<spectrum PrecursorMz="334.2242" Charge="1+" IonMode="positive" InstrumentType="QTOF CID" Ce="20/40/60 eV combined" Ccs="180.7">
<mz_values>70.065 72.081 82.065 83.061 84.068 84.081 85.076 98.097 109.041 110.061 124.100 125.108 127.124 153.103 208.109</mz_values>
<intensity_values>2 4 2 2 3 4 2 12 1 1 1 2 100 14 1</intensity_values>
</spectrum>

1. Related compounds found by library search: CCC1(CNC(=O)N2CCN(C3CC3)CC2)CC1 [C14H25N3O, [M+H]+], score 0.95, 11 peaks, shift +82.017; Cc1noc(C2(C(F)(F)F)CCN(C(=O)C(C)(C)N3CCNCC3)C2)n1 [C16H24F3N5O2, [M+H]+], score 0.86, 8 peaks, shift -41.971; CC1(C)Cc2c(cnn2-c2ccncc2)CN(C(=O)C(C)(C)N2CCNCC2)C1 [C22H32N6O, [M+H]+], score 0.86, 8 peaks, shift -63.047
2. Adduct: [M+H]+
3. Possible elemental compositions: C17H27N5O2 (+1.3 ppm), C17H35NOS2 (+2.8 ppm), C15H32N3O3P (-3.6 ppm), C14H31N5O2S (-8.8 ppm); 12 CHNOPSFCl formulas within 10 ppm
4. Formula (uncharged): C17H27N5O2
5. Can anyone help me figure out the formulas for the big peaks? 153.103 C8H13N2O+; 127.124 C7H15N2+; 98.097 C6H12N+; 84.081 C5H10N+; 84.068 C4H8N2+; 72.081 C4H10N+
6. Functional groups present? tertiary amine, urea, piperazine
7. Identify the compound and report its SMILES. o1nc(C2CC2)nc1C(NC(=O)N1CCN(C2CC2)CC1)C(C)C
